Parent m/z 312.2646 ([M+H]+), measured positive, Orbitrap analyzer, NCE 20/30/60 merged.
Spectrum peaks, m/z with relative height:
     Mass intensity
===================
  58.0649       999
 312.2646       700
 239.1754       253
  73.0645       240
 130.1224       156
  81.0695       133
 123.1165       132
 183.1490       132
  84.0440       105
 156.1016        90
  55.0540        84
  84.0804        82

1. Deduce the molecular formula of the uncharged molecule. C17H33N3O2
2. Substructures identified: secondary amine; urea; piperidine; morpholine
3. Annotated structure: C1C(NC(=O)N2CC(C)OC(C)(C)C2)CC(C)(C)NC1(C)C
